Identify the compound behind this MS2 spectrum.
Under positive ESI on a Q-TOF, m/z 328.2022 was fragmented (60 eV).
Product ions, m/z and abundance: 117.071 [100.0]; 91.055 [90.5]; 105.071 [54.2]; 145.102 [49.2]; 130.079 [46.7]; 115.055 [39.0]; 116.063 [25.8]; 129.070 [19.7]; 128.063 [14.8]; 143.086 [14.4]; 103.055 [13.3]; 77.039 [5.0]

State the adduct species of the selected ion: [M+H]+
What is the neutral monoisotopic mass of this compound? 327.1947
Which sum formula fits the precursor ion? C19H26N3O2+
Assigned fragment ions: 145.102 C11H13+, 130.079 C10H10+, 129.070 C10H9+, 117.071 C9H9+, 116.063 C9H8+, 115.055 C9H7+, 105.071 C8H9+, 91.055 C7H7+
m/z 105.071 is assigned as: C8H9+
What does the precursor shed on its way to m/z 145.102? C8H13N3O2
Structurally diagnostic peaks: 91.055 = benzyl/tropylium, 77.039 = phenyl
Formula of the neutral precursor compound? C19H25N3O2
What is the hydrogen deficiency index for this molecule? 9
Substructures: amide; benzene ring
Putative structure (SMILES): o1nc(CC)nc1CCCC(=O)NC1CCCCc2ccccc21
